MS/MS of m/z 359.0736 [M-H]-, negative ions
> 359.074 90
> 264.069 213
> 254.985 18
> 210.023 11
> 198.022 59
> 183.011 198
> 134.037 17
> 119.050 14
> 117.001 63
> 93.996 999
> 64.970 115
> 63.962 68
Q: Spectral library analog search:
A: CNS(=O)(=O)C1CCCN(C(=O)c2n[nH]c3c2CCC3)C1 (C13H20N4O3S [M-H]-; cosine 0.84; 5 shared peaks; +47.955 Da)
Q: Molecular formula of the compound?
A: C14H20N2O5S2
Q: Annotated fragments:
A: 264.069 C13H14NO3S-; 198.022 C8H8NO3S-; 183.011 C8H7O3S-; 117.001 C4H5O2S-; 93.996 CH4NO2S-; 64.970 HO2S-; 63.962 O2S-
Q: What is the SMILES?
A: CNS(=O)(=O)C1CCN(S(=O)(=O)c2cccc3c2OCC3)CC1
Q: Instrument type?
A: Orbitrap ID-X
Q: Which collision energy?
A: 30% (normalized)
